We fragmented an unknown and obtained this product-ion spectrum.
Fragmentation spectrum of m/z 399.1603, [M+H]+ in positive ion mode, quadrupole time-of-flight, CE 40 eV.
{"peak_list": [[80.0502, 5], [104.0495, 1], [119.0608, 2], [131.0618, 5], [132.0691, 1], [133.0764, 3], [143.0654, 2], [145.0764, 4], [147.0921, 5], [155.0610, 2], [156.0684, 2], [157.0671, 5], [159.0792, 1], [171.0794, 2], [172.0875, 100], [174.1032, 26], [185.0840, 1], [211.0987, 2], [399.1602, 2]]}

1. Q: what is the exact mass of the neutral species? 398.1525
2. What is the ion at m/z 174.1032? C10H12N3+
3. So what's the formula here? C19H22N6O2S
4. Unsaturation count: 12
5. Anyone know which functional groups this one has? tertiary amine; sulfonamide; pyridine; piperazine; pyrazole
6. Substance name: 1-{[1-methyl-3-(pyridin-4-yl)-1H-pyrazol-4-yl]methyl}-4-(pyridine-3-sulfonyl)piperazine
7. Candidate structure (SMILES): Cn1cc(CN2CCN(S(=O)(=O)c3cccnc3)CC2)c(-c2ccncc2)n1
